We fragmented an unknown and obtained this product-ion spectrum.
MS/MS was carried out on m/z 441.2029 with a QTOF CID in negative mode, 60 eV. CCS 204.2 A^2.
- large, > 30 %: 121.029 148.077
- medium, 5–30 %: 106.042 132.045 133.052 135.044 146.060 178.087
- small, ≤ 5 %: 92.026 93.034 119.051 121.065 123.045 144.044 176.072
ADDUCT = [M+HCOO]-
NEUTRAL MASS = 396.2049
FORMULA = C23H28N2O4
SMILES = O=C(NCc1ccccc1OC1CCCC1)N1CCOC(c2cccc(O)c2)C1
